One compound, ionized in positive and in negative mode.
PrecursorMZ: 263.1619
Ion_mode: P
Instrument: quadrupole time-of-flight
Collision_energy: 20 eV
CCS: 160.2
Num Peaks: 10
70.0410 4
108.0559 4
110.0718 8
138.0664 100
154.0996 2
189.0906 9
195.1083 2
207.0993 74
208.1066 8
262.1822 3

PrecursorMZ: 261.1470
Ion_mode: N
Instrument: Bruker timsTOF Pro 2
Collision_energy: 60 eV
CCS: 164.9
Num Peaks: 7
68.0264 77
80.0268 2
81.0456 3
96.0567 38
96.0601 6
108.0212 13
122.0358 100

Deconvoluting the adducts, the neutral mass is 262.1546 from 263.1619 as [M+H]+; 262.1543 from 261.1470 as [M-H]-.
Suggest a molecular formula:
C12H18N6O
What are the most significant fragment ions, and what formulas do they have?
from the [M-H]- precursor, 122.0358 C5H4N3O-; 108.0212 C4H2N3O-; 96.0567 C4H6N3-; 68.0264 C2H2N3-
Proposed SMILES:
Cc1cc(NC(=O)Cn2cncn2)n(C(C)(C)C)n1
Title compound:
N-(1-tert-butyl-3-methyl-1H-pyrazol-5-yl)-2-(1H-1,2,4-triazol-1-yl)acetamide
